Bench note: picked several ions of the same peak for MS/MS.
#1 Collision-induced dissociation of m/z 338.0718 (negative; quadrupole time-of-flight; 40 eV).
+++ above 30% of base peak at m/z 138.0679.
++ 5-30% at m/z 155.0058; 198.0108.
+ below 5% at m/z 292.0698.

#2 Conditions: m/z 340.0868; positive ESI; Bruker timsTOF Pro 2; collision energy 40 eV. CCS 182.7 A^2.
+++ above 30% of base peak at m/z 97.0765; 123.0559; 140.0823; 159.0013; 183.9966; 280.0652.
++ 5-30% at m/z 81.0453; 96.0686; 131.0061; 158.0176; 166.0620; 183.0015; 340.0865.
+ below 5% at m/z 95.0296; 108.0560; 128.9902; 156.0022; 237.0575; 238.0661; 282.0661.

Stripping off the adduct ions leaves 339.0791 from 338.0718 as [M-H]-, 339.0795 from 340.0868 as [M+H]+.
1. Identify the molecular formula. C15H15ClFN3O3
2. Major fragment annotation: from the [M-H]- precursor, 155.0058 C8H5ClF-, 138.0679 C6H8N3O-
3. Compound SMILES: Cc1cc(C(=O)NC(CC(=O)O)c2ccc(Cl)c(F)c2)n(C)n1
